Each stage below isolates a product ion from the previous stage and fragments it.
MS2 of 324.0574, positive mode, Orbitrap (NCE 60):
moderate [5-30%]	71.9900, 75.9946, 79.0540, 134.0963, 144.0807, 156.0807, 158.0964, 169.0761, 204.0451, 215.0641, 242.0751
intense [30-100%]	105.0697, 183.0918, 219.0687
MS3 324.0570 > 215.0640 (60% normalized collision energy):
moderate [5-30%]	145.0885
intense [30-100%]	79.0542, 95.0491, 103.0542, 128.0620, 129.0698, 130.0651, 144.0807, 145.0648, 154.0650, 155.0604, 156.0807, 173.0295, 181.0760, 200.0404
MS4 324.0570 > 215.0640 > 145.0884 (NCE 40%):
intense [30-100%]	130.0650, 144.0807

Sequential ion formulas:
C14H15ClN3O2S+ -(C2H4ClNO2)-> C12H11N2S+
Which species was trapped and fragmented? [M+H]+. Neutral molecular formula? C14H14ClN3O2S. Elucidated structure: Cc1cccc(Nc2cc(Cl)nc(SCC(=O)O)n2)c1C. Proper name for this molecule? Pirinixic acid.
